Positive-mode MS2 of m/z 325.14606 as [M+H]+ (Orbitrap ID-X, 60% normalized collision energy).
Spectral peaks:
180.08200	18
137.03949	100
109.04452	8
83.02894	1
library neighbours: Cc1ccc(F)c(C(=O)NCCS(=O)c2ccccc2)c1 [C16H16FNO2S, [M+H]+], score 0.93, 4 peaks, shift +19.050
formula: C18H17FN4O
fragments: 180.08200 C10H11FNO+, 137.03949 C8H6FO+, 109.04452 C7H6F+
rdbe: 12
groups: amide; benzene ring; aryl fluoride
smiles: Cc1cccc(C(=O)NCCn2cc(-c3ccccc3)nn2)c1F
